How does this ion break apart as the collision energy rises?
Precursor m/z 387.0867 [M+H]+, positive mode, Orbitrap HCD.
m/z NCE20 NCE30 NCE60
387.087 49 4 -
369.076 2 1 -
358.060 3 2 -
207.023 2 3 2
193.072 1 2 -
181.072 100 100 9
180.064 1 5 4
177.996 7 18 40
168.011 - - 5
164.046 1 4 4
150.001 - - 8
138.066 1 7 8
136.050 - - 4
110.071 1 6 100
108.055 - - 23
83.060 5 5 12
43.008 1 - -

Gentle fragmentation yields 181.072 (C7H9N4O2+) as the main ion, while stronger fragmentation makes 110.071 (C5H8N3+) the main ion.
FRAGMENTS	181.072 C7H9N4O2+; 177.996 C8H4NO2S+; 110.071 C5H8N3+; 108.055 C5H6N3+; 83.060 C4H7N2+
FORMULA	C16H14N6O4S
SMILES	Cn1ccnc1C1(CNC(=O)c2cc3cc[nH]c(=O)c3s2)NC(=O)NC1=O
